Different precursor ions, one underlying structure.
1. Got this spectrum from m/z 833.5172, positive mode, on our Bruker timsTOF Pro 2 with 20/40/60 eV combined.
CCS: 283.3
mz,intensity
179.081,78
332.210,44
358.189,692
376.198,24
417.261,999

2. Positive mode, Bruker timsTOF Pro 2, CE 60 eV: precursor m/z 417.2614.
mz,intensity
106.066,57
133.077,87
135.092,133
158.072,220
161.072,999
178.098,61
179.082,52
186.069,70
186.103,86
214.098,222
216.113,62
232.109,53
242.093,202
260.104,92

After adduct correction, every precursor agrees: 416.2550 from 833.5172 as [2M+H]+; 416.2541 from 417.2614 as [M+H]+.
Based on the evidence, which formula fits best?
C21H32N6O3
What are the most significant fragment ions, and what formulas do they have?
from the [M+H]+ precursor, 242.093 C13H12N3O2+; 214.098 C12H12N3O+; 161.072 C9H9N2O+; 158.072 C9H8N3+; 135.092 C8H11N2+
Structure, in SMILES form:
CC(C)NC(=O)c1cnn2c1CC(CNC(=O)CCc1nc(C(C)(C)C)no1)CC2
